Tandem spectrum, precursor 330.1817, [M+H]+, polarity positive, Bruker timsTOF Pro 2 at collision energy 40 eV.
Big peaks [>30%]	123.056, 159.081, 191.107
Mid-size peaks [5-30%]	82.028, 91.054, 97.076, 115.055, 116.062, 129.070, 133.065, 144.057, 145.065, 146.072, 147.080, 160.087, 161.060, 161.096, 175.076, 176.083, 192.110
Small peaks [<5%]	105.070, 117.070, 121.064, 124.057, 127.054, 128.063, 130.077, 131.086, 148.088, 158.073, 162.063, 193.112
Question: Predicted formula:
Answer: C18H23N3O3
Question: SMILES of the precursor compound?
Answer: C=CCc1cc(CNC(=O)c2cnn(C)c2C)cc(OC)c1OC
